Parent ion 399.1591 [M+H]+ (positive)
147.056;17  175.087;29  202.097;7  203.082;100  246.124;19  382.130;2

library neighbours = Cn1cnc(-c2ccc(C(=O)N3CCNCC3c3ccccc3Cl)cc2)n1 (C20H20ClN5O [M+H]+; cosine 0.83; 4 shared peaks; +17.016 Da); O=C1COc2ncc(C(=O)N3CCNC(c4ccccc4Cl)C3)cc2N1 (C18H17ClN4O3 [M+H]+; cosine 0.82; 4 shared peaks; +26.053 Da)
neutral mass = 398.1510
candidate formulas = C18H23F5O4 (+0.4 ppm), C21H23ClN4O2 (+2.2 ppm), C21H25F3O2S (-2.3 ppm); 136 CHNOPSFCl formulas within 10 ppm
formula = C21H23ClN4O2
fragments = 246.124 C13H16N3O2+; 203.082 C11H11N2O2+; 175.087 C10H11N2O+
smiles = O=C(c1cccc(N2CCCNC2=O)c1)N1CCNC(c2cccc(Cl)c2)C1
name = 1-{3-[3-(3-chlorophenyl)piperazine-1-carbonyl]phenyl}-1,3-diazinan-2-one
instrument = Bruker timsTOF Pro 2
collision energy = 40 eV
ccs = 192.6
